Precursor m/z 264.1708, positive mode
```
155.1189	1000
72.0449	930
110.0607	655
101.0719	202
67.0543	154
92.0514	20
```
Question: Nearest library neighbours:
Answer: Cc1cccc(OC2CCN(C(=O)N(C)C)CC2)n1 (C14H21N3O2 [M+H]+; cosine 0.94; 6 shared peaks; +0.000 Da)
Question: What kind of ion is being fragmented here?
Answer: [M+H]+
Question: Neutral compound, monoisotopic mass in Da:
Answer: 263.1634
Question: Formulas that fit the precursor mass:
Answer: C14H21N3O2 (+0.6 ppm), C11H22FN3O3 (-3.8 ppm), C13H26ClNO2 (-6.4 ppm); 8 CHNOPSFCl formulas within 10 ppm
Question: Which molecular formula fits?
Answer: C14H21N3O2
Question: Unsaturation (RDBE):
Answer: 6
Question: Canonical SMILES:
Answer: Cc1ccc(OC2CCN(C(=O)N(C)C)CC2)nc1
Question: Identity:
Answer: N,N-dimethyl-4-[(5-methylpyridin-2-yl)oxy]piperidine-1-carboxamide
Question: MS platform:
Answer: Bruker timsTOF Pro 2
Question: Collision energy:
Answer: 20/40/60 eV combined
Question: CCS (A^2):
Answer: 157.3
